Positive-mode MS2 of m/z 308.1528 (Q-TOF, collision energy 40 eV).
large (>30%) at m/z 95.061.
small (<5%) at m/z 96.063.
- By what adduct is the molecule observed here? [M+H]+
- Chemical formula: C14H18FN5O2
- Canonical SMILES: Cn1cc(CN2CC(F)CC2CNC(=O)c2ccon2)cn1
